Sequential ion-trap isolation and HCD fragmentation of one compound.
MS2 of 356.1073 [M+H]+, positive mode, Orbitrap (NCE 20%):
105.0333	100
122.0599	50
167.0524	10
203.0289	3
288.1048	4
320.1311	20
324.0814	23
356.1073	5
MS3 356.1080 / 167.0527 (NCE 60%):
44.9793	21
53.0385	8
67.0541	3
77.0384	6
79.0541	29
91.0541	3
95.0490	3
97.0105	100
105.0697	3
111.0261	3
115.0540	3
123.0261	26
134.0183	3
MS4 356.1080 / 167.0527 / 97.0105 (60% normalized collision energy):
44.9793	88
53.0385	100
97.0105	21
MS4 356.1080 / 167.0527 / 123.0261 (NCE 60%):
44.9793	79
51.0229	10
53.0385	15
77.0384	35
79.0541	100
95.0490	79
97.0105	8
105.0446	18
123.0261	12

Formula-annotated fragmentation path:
C17H23ClNO3S+, minus C8H12ClNO2 gives C9H11OS+, minus C4H6O gives C5H5S+
C17H23ClNO3S+, minus C8H12ClNO2 gives C9H11OS+, minus C2H4O gives C7H7S+
FORMULA: C17H22ClNO3S
CLASS: Benzenoids > Benzene and substituted derivatives > Benzoic acids and derivatives
SMILES: COC(=O)CCCCC1SCC(NC(=O)c2ccccc2)C1Cl
NAME: methyl 5-(4-benzamido-3-chlorothiolan-2-yl)pentanoate
